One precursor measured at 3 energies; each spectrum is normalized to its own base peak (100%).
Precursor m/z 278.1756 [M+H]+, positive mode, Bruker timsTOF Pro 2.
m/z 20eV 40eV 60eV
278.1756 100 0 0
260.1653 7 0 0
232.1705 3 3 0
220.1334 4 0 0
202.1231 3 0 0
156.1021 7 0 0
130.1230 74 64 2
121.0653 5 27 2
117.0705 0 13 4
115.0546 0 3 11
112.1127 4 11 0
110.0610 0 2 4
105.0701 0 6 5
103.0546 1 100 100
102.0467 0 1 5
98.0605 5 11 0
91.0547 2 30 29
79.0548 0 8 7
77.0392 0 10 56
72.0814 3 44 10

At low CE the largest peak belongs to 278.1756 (C16H24NO3+); by high CE, 103.0546 (C8H7+) is largest.
FRAGMENTS: 130.1230 C7H16NO+, 121.0653 C8H9O+, 117.0705 C9H9+, 115.0546 C9H7+, 112.1127 C7H14N+, 103.0546 C8H7+, 98.0605 C5H8NO+, 91.0547 C7H7+
FORMULA: C16H23NO3
SMILES: CC1COC(C)(C)CN1C(=O)C(O)Cc1ccccc1
